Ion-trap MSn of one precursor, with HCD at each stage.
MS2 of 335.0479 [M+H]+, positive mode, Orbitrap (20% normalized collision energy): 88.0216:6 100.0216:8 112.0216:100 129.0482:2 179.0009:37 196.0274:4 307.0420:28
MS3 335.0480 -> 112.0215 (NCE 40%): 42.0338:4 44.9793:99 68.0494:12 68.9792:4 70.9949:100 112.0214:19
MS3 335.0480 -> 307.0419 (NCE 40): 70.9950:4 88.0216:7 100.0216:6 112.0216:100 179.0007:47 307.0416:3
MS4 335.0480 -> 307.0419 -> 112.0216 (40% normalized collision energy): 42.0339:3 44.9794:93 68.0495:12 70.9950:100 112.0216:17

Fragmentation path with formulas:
C13H12ClN6OS+ -(C8H6ClN5O)-> C5H6NS+
C13H12ClN6OS+ -(N2)-> C13H12ClN4OS+ -(C8H6ClN3O)-> C5H6NS+
Question: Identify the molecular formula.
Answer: C13H11ClN6OS
Question: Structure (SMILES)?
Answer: C(=O)(NCc1cnc(C)s1)c1ccc(-n2cnnn2)cc1Cl
